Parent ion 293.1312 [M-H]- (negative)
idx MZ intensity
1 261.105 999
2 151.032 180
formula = C15H19FN2O3
fragments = 261.105 C14H14FN2O2-; 151.032 C7H4FN2O-
smiles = COC(=O)Nc1cc(NC(=O)C2(C)CCCC2)ccc1F
name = methyl N-[2-fluoro-5-(1-methylcyclopentaneamido)phenyl]carbamate
instrument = Bruker timsTOF Pro 2
collision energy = 40 eV
ccs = 173.7
